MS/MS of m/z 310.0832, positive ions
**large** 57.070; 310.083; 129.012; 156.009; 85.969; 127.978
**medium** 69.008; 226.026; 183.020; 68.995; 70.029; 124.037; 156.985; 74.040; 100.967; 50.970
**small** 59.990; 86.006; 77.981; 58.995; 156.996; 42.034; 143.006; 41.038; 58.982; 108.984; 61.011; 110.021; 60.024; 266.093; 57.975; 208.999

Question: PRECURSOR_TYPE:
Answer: [M+H]+
Question: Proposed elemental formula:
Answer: C11H14F3N3O2S
Question: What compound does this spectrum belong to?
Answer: 2,2-dimethyl-N-[5-oxo-6-(trifluoromethyl)-2,3,5,6-tetrahydroimidazo[2,1-b][1,3]thiazol-6-yl]propanamide
Question: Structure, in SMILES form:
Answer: CC(C)(C)C(=O)NC1(C(F)(F)F)N=C2SCCN2C1=O
Question: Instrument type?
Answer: Orbitrap ID-X, MSn scans merged into one pseudo-MS2
Question: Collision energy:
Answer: merged NCE 20/30/40/60
